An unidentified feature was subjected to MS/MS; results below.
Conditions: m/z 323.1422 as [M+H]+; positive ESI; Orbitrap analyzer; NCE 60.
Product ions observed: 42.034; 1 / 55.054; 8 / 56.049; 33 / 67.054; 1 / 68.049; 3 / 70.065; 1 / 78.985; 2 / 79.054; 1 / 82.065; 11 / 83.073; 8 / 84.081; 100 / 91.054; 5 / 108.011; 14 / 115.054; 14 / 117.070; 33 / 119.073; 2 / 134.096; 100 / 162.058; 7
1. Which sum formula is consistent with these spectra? C16H22N2O3S
2. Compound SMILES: CS(=O)(=O)N1CCC(C(=O)NC2(c3ccccc3)CC2)CC1
